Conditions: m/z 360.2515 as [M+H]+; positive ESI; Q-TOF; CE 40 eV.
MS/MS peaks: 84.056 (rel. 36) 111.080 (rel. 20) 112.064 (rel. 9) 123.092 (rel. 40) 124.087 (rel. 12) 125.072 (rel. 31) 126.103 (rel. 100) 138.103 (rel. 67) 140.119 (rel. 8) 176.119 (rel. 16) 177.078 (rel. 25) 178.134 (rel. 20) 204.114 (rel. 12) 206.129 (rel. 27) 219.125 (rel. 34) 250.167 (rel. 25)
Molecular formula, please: C18H29N7O
SMILES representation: CCCn1c(C)nnc1CNC1CC(=O)N(C)C1c1c(C)nn(C)c1C
